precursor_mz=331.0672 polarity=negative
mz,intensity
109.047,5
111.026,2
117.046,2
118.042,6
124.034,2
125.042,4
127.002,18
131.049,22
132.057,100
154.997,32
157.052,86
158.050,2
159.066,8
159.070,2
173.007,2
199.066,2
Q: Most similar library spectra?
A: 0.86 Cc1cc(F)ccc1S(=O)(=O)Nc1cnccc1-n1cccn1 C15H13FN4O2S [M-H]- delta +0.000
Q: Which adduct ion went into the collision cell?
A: [M-H]-
Q: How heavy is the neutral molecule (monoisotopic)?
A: 332.0743
Q: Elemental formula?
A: C15H13FN4O2S
Q: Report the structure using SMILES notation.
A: Cc1ccc(F)cc1S(=O)(=O)Nc1cccnc1-n1cccn1
Q: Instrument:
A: Bruker timsTOF Pro 2
Q: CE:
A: 60 eV
Q: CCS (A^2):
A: 168.5
